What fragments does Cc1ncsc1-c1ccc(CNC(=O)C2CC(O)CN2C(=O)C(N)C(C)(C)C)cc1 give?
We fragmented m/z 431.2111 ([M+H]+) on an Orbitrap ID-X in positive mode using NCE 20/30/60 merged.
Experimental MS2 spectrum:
68.049 (13, C4H6N+), 69.070 (3, C5H9+), 86.060 (66, C4H8NO+), 86.096 (27, C5H12N+), 188.053 (100, C11H10NS+), 199.144 (11, C10H19N2O2+), 205.080 (20, C11H13N2S+), 227.139 (5, C11H19N2O3+), 318.128 (63, C16H20N3O2S+)
